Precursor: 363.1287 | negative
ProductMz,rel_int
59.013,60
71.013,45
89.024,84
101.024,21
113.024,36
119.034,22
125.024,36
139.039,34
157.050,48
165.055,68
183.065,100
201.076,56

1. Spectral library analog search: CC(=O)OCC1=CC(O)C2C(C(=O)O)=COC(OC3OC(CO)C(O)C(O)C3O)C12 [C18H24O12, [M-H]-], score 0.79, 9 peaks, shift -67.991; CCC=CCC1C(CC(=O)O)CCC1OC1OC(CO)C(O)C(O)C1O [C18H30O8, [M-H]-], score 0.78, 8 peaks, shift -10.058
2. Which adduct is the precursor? [M-H]-
3. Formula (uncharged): C15H24O10
4. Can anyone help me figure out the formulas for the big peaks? 201.076 C9H13O5-; 183.065 C9H11O4-; 165.055 C9H9O3-; 89.024 C3H5O3-; 59.013 C2H3O2-
5. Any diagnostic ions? 113.024 = hexuronic-acid or hexose ring fragment, 59.013 = acetate or sugar cross-ring ion
6. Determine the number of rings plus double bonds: 4
7. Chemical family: Prenol lipids / Terpene glycosides
8. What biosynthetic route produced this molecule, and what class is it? Terpenoids > Monoterpenoids > Iridoids monoterpenoids
9. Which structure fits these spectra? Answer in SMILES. CC1(O)CC(O)C2(O)C=COC(OC3OC(CO)C(O)C(O)C3O)C12
10. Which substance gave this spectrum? Harpagide
11. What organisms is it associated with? Scrophularia ningpoensis, Harpagophytum procumbens, Ajuga reptans, Ajuga decumbens and 70 more
12. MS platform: Orbitrap ID-X
13. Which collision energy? NCE 30
